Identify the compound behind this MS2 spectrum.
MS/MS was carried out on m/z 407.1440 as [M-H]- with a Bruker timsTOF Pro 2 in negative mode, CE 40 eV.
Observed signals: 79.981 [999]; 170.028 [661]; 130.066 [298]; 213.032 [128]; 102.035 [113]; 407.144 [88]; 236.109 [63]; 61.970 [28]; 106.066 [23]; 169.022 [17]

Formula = C23H24N2O3S
Smiles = Cc1ccc(C(NC(=O)c2cc(S(N)(=O)=O)ccc2C)c2ccccc2)cc1C
